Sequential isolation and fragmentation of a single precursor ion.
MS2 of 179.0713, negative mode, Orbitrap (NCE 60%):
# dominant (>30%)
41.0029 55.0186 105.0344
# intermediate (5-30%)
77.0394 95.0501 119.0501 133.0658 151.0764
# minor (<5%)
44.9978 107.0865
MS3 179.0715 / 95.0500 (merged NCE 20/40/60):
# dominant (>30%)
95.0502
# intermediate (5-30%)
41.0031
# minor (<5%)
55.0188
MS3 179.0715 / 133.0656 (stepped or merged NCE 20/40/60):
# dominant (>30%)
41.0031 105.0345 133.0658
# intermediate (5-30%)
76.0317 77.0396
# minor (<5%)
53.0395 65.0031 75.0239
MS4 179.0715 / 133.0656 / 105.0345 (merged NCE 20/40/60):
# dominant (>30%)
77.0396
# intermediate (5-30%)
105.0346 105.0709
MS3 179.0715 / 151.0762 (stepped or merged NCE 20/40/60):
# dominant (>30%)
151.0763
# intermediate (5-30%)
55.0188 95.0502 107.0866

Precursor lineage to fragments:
C10H11O3-, minus C4H4O2 gives C6H7O-
C10H11O3-, minus CH2O2 gives C9H9O-, minus C2H4 gives C7H5O-
C10H11O3-, minus CO gives C9H11O2-
1. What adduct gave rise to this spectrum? [M-H]-
2. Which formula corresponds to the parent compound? C10H12O3
3. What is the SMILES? CCc1cc(O)c(C)c(O)c1C=O
